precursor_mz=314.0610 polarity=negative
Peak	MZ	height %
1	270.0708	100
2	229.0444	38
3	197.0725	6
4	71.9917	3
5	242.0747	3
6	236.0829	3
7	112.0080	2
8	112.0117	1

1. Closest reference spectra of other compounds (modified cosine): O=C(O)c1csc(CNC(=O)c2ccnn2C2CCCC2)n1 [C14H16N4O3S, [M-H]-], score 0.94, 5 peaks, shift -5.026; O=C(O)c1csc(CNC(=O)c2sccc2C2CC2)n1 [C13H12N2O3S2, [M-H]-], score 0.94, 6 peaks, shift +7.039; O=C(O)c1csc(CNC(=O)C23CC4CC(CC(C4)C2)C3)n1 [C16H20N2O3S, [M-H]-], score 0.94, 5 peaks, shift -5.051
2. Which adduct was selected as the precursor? [M-H]-
3. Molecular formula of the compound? C15H13N3O3S
4. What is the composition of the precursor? C15H12N3O3S-
5. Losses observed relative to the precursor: CO2 (carbon dioxide) to 270.0708
6. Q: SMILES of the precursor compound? O=C(O)c1csc(CNC(=O)c2cccc3c2ccn3C)n1
7. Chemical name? 2-{[(1-methyl-1H-indol-4-yl)formamido]methyl}-1,3-thiazole-4-carboxylic acid
8. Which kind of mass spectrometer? Bruker timsTOF Pro 2
9. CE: 20 eV
10. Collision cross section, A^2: 177.4
